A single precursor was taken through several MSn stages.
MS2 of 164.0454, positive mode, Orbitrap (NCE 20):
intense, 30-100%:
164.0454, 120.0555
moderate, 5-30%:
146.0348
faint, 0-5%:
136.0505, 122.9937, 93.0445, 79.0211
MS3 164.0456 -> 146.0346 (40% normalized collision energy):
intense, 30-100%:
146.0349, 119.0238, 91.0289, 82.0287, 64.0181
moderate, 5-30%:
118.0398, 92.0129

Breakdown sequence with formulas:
C7H6N3O2+ -(H2O)-> C7H4N3O+
1. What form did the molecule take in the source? [M+H]+
2. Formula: C7H5N3O2
3. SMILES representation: O=C(O)c1ccc2cncnn12
4. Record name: pyrrolo[2,1-f][1,2,4]triazine-7-carboxylic acid
